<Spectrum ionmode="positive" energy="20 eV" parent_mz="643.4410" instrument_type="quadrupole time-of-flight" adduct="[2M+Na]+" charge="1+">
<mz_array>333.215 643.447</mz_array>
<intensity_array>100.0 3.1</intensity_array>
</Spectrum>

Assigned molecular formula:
C17H30N2O3
Which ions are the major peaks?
333.215 C17H30N2NaO3+
